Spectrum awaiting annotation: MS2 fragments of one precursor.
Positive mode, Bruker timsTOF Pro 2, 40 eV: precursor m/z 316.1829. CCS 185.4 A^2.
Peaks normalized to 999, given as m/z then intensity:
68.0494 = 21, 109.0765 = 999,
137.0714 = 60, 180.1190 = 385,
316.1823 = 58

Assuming [M+H]+, what neutral mass results? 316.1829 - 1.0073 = 315.1756 Da.
For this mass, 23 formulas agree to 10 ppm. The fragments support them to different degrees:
C15H23F2N3O2 -0.7 ppm, 100%
C18H22FN3O +3.0 ppm, 100%
C10H21N9O3 -3.5 ppm, 100%
C11H19F2N9 +7.9 ppm, 100%
C13H25N5O2S +8.7 ppm, 100%
While C18H22FN3O and C10H21N9O3 explain an equal share of the peaks, the assignment goes to C18H22FN3O (+3.0 ppm, RDBE 9).
Fragments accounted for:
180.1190 C11H15FN+, loss of C7H8N2O
137.0714 C7H9N2O+, loss of C11H14FN
109.0765 C6H9N2+, loss of C12H14FNO
Suggested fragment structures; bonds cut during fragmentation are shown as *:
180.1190 *N1CCC(c2ccccc2F)CC1
137.0714 *C(=O)Cc1c(C)n[nH]c1C
109.0765 *Cc1c(C)n[nH]c1C
Spectrum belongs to 2-(3,5-dimethyl-1H-pyrazol-4-yl)-1-[4-(2-fluorophenyl)piperidin-1-yl]ethan-1-one (C18H22FN3O); structure given as Cc1n[nH]c(C)c1CC(=O)N1CCC(c2ccccc2F)CC1.
